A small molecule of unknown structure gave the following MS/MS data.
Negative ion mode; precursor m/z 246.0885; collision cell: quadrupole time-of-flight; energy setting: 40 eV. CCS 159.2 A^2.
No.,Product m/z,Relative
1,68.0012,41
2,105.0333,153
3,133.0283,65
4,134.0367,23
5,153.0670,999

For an [M-H]- ion, the uncharged species has mass 246.0885 + 1.0073 = 247.0958 Da.
Against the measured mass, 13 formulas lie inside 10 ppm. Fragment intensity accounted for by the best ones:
C12H13N3O3 +0.3 ppm, 100%
C7H14ClN7O +3.8 ppm, 98%
C9H14FN3O4 -4.3 ppm, 95%
C10H18NO4P -6.3 ppm, 92%
Tie-break: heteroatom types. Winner C12H13N3O3 (+0.3 ppm, RDBE 8); runner-up C7H14ClN7O needs more element kinds.
Working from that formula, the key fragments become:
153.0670 C7H9N2O2-, loss of C5H3NO
68.0012 C2N2O-, loss of C10H12NO2
Cleaved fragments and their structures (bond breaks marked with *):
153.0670 *c1noc(C2CCCCO2)n1
68.0012 *c1noc(*)n1
Everything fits Oc1cncc(-c2noc(C3CCCCO3)n2)c1, a C12H13N3O3 molecule.
